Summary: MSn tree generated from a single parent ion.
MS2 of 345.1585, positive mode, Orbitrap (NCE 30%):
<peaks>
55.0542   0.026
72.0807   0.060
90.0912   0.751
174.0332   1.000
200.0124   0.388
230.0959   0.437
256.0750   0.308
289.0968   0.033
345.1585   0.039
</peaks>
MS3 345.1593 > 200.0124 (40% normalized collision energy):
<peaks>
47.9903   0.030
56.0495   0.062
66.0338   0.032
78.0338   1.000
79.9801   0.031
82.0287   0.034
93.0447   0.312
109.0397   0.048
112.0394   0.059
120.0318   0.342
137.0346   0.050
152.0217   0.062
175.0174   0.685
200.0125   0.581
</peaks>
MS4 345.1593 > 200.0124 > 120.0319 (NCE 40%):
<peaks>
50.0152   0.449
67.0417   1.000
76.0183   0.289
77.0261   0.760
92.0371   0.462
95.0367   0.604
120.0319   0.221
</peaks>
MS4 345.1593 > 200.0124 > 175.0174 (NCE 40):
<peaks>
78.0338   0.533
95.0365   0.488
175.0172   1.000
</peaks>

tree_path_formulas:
C14H25N4O4S+ -(C8H19NO)-> C6H6N3O3S+ -(H2NO2S)-> C6H4N2O+
Give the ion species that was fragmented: [M+H]+. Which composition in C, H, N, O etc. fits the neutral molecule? C14H24N4O4S. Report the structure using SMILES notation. CCC(CO)NC(=O)Nc1ccc(S(=O)(=O)NC(C)(C)C)cn1.
